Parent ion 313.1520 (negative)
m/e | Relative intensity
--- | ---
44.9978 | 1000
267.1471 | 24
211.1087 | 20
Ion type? [M+HCOO]-
Formula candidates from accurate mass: C12H20N4O3 (+1.0 ppm), C10H22F2N4S (+1.8 ppm), C9H21FN4O4 (-3.3 ppm), C7H21ClN8O (+4.1 ppm)
Elemental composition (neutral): C12H20N4O3
Assigned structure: C(NC(=O)Cn1ncn(C)c1=O)C1(O)CCCCC1
Instrument: Orbitrap ID-X
Which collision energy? NCE 15/20/60 merged
